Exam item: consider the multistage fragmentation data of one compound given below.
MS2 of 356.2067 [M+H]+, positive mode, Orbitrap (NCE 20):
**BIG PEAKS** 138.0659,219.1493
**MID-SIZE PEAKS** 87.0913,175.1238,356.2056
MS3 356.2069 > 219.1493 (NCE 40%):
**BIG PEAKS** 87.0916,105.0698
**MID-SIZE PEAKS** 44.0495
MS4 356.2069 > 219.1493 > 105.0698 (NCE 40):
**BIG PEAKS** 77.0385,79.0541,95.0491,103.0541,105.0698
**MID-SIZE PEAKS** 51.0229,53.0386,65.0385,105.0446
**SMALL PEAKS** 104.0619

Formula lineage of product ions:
C19H26N5O2+ -(C6H7N3O)-> C13H19N2O+ -(C5H10N2O)-> C8H9+
1. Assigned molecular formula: C19H25N5O2
2. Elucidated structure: Cc1ccc(CC(=O)N2CCN(C(=O)Nc3cc(C)nn3C)CC2)cc1
